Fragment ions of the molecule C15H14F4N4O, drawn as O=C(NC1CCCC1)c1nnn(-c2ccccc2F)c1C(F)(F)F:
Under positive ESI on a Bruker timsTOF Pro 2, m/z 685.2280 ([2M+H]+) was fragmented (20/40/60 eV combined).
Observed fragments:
> 30 %: [343.117 [C15H15F4N4O+]]
5–30 %: [207.037]
≤ 5 %: [184.038, 219.056, 182.020]
